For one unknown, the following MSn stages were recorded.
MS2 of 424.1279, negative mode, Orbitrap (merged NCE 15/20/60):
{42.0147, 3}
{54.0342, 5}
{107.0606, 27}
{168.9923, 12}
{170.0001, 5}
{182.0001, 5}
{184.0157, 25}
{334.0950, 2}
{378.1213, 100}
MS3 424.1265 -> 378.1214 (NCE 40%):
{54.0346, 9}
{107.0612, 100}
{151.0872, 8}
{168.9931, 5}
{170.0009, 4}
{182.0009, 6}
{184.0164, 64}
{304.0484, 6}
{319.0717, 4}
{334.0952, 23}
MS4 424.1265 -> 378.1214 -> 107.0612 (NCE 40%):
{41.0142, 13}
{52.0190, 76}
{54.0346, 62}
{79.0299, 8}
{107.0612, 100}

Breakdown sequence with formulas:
C19H23ClN3O6- -(CH2O2)-> C18H21ClN3O4- -(C12H14ClNO4)-> C6H7N2-
- What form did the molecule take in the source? [M+HCOO]-
- Which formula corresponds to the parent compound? C18H22ClN3O4
- What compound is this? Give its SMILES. c1c(CNC(=O)c2n[nH]c3c2CC(C)OC3C)cc(Cl)c(OC)c1OC
